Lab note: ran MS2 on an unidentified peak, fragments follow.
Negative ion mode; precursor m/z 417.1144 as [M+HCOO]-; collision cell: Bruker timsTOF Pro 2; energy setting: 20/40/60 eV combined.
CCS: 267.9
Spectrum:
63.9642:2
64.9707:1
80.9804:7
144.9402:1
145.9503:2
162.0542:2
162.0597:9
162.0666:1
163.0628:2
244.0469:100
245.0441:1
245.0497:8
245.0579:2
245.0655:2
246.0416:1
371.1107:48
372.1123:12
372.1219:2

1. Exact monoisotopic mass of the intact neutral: 372.1177
2. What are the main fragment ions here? 371.1107 C16H23N2O4S2-; 244.0469 C10H14NO2S2-; 162.0597 C6H12NO2S-
3. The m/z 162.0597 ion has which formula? C6H12NO2S-
4. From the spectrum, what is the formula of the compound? C16H24N2O4S2
5. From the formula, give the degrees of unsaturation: 6
6. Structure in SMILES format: CC1(CNC(=O)c2ccc(S(=O)(=O)N3CCC(C)CC3)s2)COC1
7. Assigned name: N-[(3-methyloxetan-3-yl)methyl]-5-[(4-methylpiperidin-1-yl)sulfonyl]thiophene-2-carboxamide
